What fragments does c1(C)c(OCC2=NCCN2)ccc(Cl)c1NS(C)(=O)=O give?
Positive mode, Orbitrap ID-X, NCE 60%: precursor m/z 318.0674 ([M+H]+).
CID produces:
(44.0493 0.028) "C2H6N+", (54.0336 0.022) "C3H4N+", (55.0414 0.078) "C3H5N+", (84.0678 1.000) "C4H8N2+", (85.0757 0.024) "C4H9N2+", (195.0318 0.038) "C9H8ClN2O+"
